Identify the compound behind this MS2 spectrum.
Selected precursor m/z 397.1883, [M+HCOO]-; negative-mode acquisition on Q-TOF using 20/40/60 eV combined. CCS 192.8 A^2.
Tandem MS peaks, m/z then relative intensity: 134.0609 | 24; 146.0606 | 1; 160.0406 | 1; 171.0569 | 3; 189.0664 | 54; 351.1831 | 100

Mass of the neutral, [M+HCOO]- basis: 397.1883 - 44.9982 = 352.1901 Da
formula_candidates=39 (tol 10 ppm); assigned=C20H24N4O2; error=+0.5 ppm; rdbe=11
Breaking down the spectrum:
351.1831 C20H23N4O2-, loss of formic acid from the adduct (CH2O2)
189.0664 C10H9N2O2-, loss of C11H16N2O2
134.0609 C8H8NO-, loss of C13H17N3O3
Fragments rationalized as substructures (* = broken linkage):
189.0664 *C(=O)NCCc1cccc(C(N)=O)c1
134.0609 *Cc1cccc(C(N)=O)c1
Verdict: N-[2-(3-carbamoylphenyl)ethyl]-2-(6-methylpyridin-2-yl)pyrrolidine-1-carboxamide, formula C20H24N4O2, SMILES Cc1cccc(C2CCCN2C(=O)NCCc2cccc(C(N)=O)c2)n1.
